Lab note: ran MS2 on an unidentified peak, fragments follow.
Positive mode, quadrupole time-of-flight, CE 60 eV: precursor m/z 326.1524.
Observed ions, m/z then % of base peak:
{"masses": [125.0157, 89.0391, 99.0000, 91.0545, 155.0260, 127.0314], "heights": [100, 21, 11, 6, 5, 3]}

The [M+H]+ assignment implies a neutral mass of 326.1524 - 1.0073 = 325.1451 Da.
Within 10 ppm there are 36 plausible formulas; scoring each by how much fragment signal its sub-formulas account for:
C17H24ClNO3 +2.0 ppm, 100%
C16H24NO4P +2.5 ppm, 100%
C15H23N3O3S -2.7 ppm, 97%
C15H20FN3O4 +4.1 ppm, 100%
C15H21ClFN5 -5.6 ppm, 100%
Fragment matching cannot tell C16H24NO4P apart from C17H24ClNO3; the correct formula is C17H24ClNO3 (+2.0 ppm, RDBE 6).
Peak-by-peak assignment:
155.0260 C8H8ClO+, loss of C9H17NO2
127.0314 C7H8Cl+, loss of C10H17NO3
125.0157 C7H6Cl+, loss of C10H19NO3; chlorobenzyl
99.0000 C5H4Cl+, loss of C12H21NO3
91.0545 C7H7+, loss of C10H18ClNO3; benzyl/tropylium
89.0391 C7H5+, loss of C10H20ClNO3
Taken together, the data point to COc1ccc(Cl)cc1CN1CCCC1C1COCCC1O (C17H24ClNO3).
